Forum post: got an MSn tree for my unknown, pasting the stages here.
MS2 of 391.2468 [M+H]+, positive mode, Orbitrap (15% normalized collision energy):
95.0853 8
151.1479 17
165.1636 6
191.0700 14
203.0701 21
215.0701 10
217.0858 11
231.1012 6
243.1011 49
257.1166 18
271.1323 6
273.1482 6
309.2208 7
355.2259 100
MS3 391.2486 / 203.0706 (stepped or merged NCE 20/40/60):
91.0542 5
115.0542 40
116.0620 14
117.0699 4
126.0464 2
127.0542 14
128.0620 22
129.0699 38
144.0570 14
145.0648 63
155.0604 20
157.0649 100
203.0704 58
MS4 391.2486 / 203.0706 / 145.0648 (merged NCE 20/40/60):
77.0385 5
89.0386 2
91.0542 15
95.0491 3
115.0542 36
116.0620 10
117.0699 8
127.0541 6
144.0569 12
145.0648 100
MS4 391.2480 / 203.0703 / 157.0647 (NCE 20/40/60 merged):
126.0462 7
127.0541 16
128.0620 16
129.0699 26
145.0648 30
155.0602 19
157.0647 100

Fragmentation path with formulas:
C23H35O5+, minus C11H24O2 gives C12H11O3+, minus C2H2O2 gives C10H9O+
C23H35O5+, minus C11H24O2 gives C12H11O3+, minus CH2O2 gives C11H9O+
Formula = C23H34O5
Class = Benzenoids > Benzene and substituted derivatives > Phenoxyacetic acid derivatives
Smiles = CCCCCC(O)CCC1C(O)CC2Cc3c(cccc3OCC(=O)O)CC21
Name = Treprostinil
